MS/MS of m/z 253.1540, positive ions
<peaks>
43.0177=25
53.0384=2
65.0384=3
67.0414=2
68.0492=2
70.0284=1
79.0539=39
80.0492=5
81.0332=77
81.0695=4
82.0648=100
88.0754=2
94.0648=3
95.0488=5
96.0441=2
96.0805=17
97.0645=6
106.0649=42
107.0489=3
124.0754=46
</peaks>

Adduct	[M+H]+
Neutral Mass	252.1474
Candidate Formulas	C7H21N6O2P (+1.4 ppm), C13H20N2O3 (-2.7 ppm), C13H23ClF2 (+4.3 ppm); 5 CHNOPSFCl formulas within 5 ppm
Formula	C13H20N2O3
Smiles	CC(=O)NCC(c1ccc(C)o1)N1CCOCC1
Instrument	Orbitrap ID-X
Collision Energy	NCE 60
